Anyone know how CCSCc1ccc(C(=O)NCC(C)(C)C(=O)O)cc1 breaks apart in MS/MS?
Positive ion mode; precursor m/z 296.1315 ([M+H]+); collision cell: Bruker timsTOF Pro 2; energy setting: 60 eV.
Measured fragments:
s [> 30 %]: 89.039 [C7H5+], 90.047 [C7H6+], 118.042 [C8H6O+] | m [5–30 %]: 122.019 [C7H6S+] | w [≤ 5 %]: 121.011 [C7H5S+], 123.026 [C7H7S+], 179.053 [C10H11OS+]
Collision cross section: 175.8
